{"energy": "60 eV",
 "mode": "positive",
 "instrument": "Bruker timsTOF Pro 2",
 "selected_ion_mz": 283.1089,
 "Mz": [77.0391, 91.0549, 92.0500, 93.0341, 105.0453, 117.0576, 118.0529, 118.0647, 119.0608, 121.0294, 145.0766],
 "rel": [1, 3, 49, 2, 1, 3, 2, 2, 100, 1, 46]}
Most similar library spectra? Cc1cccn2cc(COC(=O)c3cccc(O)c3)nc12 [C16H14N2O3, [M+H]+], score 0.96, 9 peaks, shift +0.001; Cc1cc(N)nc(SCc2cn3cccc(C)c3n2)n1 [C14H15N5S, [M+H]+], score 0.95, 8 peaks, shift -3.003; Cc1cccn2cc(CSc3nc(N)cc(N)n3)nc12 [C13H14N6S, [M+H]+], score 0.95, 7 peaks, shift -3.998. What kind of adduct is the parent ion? [M+H]+. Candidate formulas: C16H14N2O3 (+4.2 ppm), C12H18F3O2P (+7.0 ppm), C11H20F2N2S2 (-7.0 ppm), C11H12F2N6O (-8.7 ppm); 32 CHNOPSFCl formulas within 10 ppm. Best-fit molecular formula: C16H14N2O3. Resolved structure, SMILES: Cc1cccn2cc(COC(=O)c3ccc(O)cc3)nc12.
